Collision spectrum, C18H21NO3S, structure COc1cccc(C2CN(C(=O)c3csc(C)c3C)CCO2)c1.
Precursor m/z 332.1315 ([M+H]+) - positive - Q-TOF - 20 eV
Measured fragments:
135.045 37
139.022 999
183.048 58
211.113 27
220.097 77
245.100 298
259.079 21
314.122 33
332.132 615
